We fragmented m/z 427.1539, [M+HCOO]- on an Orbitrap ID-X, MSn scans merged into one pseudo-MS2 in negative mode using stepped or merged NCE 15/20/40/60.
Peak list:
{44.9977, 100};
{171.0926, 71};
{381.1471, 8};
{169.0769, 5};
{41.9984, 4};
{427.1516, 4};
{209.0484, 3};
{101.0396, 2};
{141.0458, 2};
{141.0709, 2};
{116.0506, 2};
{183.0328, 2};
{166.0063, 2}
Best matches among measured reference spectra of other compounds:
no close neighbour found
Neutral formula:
C21H23ClN4O
Which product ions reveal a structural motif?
41.9984 = cyanate
Annotation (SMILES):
Cc1nn(CCNC(=O)NCc2ccc(Cl)cc2)c(C)c1-c1ccccc1
